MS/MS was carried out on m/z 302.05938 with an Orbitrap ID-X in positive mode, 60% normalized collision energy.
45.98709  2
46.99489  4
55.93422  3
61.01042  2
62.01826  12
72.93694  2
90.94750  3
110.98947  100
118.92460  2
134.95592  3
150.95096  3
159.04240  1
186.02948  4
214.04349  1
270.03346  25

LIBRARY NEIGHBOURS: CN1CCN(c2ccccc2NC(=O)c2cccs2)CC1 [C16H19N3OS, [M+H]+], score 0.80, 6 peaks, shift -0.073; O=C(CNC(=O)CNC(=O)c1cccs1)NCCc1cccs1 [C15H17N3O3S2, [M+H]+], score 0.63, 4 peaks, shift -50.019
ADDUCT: [M+H]+
NEUTRAL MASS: 301.0521
CANDIDATE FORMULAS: C14H11N3O3S (0.0 ppm), C14H8F5NO (-1.7 ppm), C9H18Cl2N3O2P (+2.4 ppm), C9H14F3N3OS2 (-3.1 ppm), C11H9F2N3O5 (+3.6 ppm); 27 CHNOPSFCl formulas within 5 ppm
FORMULA: C14H11N3O3S
PRECURSOR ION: C14H12N3O3S+
FRAGMENTS: 270.03346 C13H8N3O2S+, 186.02948 C9H4N3O2+, 110.98947 C5H3OS+
CLASS: Benzimidazoles
SMILES: COC(=O)Nc1nc2ccc(C(=O)c3cccs3)cc2[nH]1
NAME: nocodazole
